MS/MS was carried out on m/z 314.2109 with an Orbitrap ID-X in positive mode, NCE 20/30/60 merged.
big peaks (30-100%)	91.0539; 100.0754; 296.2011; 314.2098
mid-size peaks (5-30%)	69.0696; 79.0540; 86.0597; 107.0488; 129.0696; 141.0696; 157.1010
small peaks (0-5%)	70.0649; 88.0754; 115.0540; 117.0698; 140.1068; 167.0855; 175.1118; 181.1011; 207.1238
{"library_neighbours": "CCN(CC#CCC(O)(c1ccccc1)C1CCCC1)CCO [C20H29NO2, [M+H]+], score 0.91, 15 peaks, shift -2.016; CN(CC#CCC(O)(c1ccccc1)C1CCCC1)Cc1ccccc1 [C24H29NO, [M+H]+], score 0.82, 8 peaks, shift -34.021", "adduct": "[M+H]+", "candidate_formulas": "C10H25F2N7O2 (-0.5 ppm), C15H28ClN5 (+1.0 ppm), C20H27NO2 (-1.8 ppm), C13H24FN7O (+3.2 ppm); 9 CHNOPSFCl formulas within 5 ppm", "formula": "C20H27NO2", "neutral_losses": "H2O (water) to 296.2011", "smiles": "OC(CC#CCN1CCOCC1)(c1ccccc1)C1CCCC1"}
